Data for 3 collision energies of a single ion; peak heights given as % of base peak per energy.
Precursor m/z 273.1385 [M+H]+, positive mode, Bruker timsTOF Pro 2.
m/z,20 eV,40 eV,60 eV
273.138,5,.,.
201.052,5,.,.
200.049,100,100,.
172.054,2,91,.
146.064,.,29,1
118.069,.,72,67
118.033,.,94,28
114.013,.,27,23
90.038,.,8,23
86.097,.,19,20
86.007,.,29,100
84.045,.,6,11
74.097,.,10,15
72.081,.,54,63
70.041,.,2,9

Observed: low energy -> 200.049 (C7H10N3O2S+) base peak; high energy -> 86.007 (C3H4NS+) base peak.
fragments	200.049 C7H10N3O2S+; 172.054 C6H10N3OS+; 146.064 C6H12NOS+; 118.069 C5H12NS+; 118.033 C4H8NOS+; 114.013 C3H4N3S+; 90.038 C3H8NS+; 86.097 C5H12N+
formula	C11H20N4O2S
name	N,N-diethyl-2-{[4-(2-methoxyethyl)-4H-1,2,4-triazol-3-yl]sulfanyl}acetamide
smiles	CCN(CC)C(=O)CSc1nncn1CCOC
